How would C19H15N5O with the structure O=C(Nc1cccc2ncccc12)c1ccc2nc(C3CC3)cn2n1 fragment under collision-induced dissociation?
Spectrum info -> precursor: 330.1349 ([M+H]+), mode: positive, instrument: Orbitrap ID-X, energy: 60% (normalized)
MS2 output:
strong (>30%): 171.0549 [C10H7N2O+]
medium (5-30%): 82.0647 128.0490 [C9H6N+] 132.0552 [C7H6N3+] 134.0596 143.0600 [C9H7N2+] 146.0596 160.0865 [C9H10N3+]
